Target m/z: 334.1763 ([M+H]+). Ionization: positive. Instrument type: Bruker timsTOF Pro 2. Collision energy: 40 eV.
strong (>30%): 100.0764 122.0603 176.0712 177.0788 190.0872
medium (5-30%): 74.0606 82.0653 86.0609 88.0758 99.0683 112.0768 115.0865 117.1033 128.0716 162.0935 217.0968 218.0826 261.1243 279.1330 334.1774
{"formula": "C17H23N3O4", "name": "1-(4-{2-[2-(aminomethyl)morpholin-4-yl]-2-oxoethoxy}phenyl)pyrrolidin-2-one", "smiles": "NCC1CN(C(=O)COc2ccc(N3CCCC3=O)cc2)CCO1"}
